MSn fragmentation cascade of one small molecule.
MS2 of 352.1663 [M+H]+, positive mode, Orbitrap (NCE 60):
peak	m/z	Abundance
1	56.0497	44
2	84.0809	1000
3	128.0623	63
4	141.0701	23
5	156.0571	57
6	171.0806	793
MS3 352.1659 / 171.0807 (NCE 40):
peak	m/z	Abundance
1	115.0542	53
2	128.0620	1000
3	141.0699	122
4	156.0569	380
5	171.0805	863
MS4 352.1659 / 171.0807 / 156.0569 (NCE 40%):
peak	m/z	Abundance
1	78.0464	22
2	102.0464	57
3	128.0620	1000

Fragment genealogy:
C20H22N3O3+, minus C8H11N3O2 gives C12H11O+, minus CH3 gives C11H8O+
formula	C20H21N3O3
smiles	COc1ccc2cccc(CC(=O)N3CCCCC3c3ncon3)c2c1
name	2-(7-methoxynaphthalen-1-yl)-1-[2-(1,2,4-oxadiazol-3-yl)piperidin-1-yl]ethan-1-one
